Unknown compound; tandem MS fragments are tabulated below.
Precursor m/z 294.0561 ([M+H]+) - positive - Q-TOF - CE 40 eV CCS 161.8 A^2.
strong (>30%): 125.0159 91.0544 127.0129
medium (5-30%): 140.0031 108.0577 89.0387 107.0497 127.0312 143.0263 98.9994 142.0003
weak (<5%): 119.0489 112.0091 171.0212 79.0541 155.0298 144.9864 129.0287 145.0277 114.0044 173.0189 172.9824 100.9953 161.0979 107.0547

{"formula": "C11H16ClNO4S", "smiles": "COc1cc(C)c(Cl)cc1S(=O)(=O)NCC(C)O"}
